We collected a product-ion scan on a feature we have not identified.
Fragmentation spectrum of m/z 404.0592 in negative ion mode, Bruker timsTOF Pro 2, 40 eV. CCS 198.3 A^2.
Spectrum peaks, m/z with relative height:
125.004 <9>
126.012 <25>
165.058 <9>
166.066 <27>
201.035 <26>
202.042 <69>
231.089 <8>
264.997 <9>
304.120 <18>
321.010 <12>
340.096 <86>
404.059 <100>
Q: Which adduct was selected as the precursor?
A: [M-H]-
Q: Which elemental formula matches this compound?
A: C17H16ClN5O3S
Q: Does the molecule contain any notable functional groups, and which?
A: amide; aniline nitrogen; sulfonamide; benzene ring; aryl chloride
Q: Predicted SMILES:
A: c1nc(CNC(=O)c2ccc(S(=O)(=O)Nc3ccccc3Cl)cc2)n(C)n1
